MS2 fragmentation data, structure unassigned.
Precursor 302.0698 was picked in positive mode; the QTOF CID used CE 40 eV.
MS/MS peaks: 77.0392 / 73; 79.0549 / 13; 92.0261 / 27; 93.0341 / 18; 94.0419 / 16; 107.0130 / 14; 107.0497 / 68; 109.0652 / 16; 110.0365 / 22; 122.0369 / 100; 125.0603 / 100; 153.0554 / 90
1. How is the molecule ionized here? [M+H]+
2. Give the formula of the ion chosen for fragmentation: C12H16NO6S+
3. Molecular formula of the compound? C12H15NO6S
4. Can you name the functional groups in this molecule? carboxylic acid; methoxy; sulfonamide; benzene ring
5. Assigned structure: COc1ccc(S(=O)(=O)N2CC(C(=O)O)C2)c(OC)c1
6. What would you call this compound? 1-(2,4-dimethoxybenzenesulfonyl)azetidine-3-carboxylic acid
